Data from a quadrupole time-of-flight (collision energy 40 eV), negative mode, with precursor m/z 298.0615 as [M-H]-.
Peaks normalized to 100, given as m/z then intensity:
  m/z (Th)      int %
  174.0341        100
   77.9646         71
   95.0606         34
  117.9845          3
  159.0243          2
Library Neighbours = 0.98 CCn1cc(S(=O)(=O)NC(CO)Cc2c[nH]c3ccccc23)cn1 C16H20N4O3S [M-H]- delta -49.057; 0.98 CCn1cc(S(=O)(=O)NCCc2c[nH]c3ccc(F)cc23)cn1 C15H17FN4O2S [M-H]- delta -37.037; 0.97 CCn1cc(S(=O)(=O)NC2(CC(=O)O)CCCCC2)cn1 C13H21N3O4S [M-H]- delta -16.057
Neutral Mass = 299.0688
Formula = C10H13N5O4S
Groups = carboxylic acid, sulfonamide, pyrazole
Smiles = CCn1cc(S(=O)(=O)Nc2cc(C(=O)O)n(C)n2)cn1
